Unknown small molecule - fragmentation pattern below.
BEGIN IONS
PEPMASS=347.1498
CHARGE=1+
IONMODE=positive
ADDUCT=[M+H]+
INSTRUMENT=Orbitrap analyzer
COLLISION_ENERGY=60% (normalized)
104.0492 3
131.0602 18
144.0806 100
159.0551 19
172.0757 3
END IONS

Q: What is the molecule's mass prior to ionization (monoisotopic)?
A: 346.1430
Q: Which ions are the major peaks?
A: 172.0757 C11H10NO+; 159.0551 C9H7N2O+; 144.0806 C10H10N+; 131.0602 C8H7N2+
Q: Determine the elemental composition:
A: C20H18N4O2
Q: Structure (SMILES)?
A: Cn1cc(CC(=O)NCc2nccnc2-c2ccco2)c2ccccc21
